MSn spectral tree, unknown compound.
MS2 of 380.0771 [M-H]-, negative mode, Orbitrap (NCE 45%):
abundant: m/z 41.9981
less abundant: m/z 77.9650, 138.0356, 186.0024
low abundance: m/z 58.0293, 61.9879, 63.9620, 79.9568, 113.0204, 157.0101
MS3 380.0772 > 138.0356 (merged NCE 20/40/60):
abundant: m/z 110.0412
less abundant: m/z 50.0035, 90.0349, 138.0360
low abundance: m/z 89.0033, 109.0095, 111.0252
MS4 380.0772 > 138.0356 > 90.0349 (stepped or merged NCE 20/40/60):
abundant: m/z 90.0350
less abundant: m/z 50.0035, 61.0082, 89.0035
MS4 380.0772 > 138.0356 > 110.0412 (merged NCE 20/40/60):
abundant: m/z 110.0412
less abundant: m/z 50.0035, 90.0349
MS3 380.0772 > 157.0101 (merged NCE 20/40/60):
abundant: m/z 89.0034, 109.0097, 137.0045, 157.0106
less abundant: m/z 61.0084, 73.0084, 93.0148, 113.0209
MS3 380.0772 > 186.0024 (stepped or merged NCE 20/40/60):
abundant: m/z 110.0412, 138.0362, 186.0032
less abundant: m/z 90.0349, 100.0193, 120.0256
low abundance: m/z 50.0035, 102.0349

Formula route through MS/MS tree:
C18H16F2NO4S- -(C8H12F2O3)-> C10H4NOS-
Give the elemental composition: C18H17F2NO4S. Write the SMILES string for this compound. O1CCc2ccccc2C1CC(=O)NS(=O)(=O)Cc1cccc(F)c1F.
